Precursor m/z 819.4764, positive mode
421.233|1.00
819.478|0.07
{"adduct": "[2M+Na]+", "neutral_mass": "398.2430", "formula": "C21H30N6O2", "instrument": "Bruker timsTOF Pro 2", "collision_energy": "20 eV", "ccs": "276.7"}
